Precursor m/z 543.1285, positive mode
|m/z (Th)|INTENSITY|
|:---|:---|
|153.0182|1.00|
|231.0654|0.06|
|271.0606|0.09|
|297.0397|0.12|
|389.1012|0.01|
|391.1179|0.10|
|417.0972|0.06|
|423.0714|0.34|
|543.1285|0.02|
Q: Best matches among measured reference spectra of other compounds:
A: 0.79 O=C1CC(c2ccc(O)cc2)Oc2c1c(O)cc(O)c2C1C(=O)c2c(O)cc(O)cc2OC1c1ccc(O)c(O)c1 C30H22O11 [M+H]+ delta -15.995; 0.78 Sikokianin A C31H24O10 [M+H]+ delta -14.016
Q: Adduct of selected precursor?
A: [M+H]+
Q: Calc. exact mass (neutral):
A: 542.1213
Q: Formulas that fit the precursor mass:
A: C30H22O10 (-0.1 ppm), C14H27F5N2O12S (+1.4 ppm), C22H25F2N4O6PS (+2.2 ppm), C26H21ClF6N2O2 (+3.0 ppm); 349 CHNOPSFCl formulas within 5 ppm
Q: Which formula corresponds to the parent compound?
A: C30H22O10
Q: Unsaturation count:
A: 20
Q: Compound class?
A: Biflavonoids and polyflavonoids
Q: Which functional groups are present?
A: ketone, phenol, benzene ring
Q: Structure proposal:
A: O=C1CC(c2ccc(O)cc2)Oc2c1c(O)cc(O)c2C1C(=O)c2c(O)cc(O)cc2OC1c1ccc(O)cc1
Q: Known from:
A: Garcinia multiflora, Garcinia kola, Garcinia dulcis and 6 more
Q: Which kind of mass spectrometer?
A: Orbitrap ID-X
Q: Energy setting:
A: 20% (normalized)
